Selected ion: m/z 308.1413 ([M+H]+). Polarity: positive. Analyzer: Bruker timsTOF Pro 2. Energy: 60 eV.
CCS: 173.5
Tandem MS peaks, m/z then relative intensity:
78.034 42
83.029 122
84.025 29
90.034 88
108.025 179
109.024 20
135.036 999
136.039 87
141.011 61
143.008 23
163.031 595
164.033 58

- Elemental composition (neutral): C15H18FN3O3
- Putative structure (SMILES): COC(=O)C(NC(=O)c1nc2ccccn2c1F)C(C)(C)C
- Which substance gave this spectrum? methyl (2S)-2-({3-fluoroimidazo[1,2-a]pyridin-2-yl}formamido)-3,3-dimethylbutanoate
